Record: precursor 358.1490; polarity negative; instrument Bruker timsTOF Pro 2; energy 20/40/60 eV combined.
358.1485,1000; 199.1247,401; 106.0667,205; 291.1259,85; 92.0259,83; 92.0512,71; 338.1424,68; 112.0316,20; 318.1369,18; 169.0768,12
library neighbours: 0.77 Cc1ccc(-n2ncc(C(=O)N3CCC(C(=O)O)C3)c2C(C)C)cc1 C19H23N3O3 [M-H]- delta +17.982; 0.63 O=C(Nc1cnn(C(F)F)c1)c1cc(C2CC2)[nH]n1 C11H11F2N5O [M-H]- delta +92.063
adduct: [M-H]-
formula: C18H19F2N5O
fragments: 338.1424 C18H17FN5O-; 291.1259 C17H15N4O-; 92.0259 C4H2N3-
groups: amide; benzene ring; pyrazole
name: N-[1-(difluoromethyl)-1H-pyrazol-4-yl]-1-(4-methylphenyl)-5-propyl-1H-pyrazole-4-carboxamide
smiles: CCCc1c(C(=O)Nc2cnn(C(F)F)c2)cnn1-c1ccc(C)cc1
